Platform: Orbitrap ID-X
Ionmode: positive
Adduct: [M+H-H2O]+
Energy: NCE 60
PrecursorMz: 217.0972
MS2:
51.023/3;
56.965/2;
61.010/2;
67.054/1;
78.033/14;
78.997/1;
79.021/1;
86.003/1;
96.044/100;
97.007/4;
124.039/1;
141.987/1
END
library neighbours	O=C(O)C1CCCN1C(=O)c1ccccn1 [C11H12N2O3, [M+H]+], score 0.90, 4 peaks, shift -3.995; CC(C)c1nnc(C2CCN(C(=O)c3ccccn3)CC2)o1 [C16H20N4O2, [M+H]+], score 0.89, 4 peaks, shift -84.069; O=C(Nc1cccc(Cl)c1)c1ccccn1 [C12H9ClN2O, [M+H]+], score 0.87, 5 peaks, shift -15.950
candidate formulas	C12H14N2O3 (+0.2 ppm), C10H16F2N2S (+1.1 ppm), C7H15ClN6O (+3.9 ppm), C6H15N6O2P (+4.6 ppm); 5 CHNOPSFCl formulas within 5 ppm
formula	C12H14N2O3
fragments	96.044 C5H6NO+; 78.033 C5H4N+; 51.023 C4H3+
smiles	O=C(O)C1CCCN(C(=O)c2ccccn2)C1
